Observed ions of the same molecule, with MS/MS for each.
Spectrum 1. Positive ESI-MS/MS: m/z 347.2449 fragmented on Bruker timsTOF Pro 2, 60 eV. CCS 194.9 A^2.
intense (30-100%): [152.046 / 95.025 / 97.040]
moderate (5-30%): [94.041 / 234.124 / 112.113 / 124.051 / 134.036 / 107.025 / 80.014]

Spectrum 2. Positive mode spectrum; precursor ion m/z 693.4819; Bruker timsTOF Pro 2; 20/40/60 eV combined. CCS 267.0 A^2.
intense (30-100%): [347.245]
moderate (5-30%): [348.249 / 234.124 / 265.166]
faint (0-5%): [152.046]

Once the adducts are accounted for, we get 346.2376 from 347.2449 as [M+H]+, 346.2373 from 693.4819 as [2M+H]+.
FORMULA: C19H30N4O2
FRAGMENTS: from the [2M+H]+ precursor, 347.245 C19H31N4O2+; 265.166 C13H21N4O2+; 234.124 C12H16N3O2+; 152.046 C6H6N3O2+
SMILES: CC1CCN(C(=O)c2cnn(CC(=O)NC3CCCCC3)c2)C(C)C1
NAME: N-cyclohexyl-2-[4-(2,4-dimethylpiperidine-1-carbonyl)-1H-pyrazol-1-yl]acetamide
